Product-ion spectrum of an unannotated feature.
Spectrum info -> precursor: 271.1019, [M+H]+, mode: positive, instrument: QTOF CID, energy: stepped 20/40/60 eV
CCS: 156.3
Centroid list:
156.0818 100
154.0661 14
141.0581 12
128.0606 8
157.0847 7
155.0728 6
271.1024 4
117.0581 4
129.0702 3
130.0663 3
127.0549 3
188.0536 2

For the [M+H]+ case the neutral comes to 271.1019 - 1.0073 = 270.0946 Da.
Elemental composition C14H14N4S (+2.6 ppm, RDBE 10), picked from 26 formulas within 10 ppm.
Diagnostic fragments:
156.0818 C11H10N+, loss of C3H5N3S
154.0661 C11H8N+, loss of C3H7N3S
141.0581 C10H7N+, loss of C4H8N3S
Which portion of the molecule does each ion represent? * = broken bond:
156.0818 *Cc1cc(C)cc2cccnc12
154.0661 *Cc1cc(C)cc2cccnc12
141.0581 *c1cc(C)cc2cccnc12
Formula C14H14N4S - structure Cc1cc(CSc2nncn2C)c2ncccc2c1.
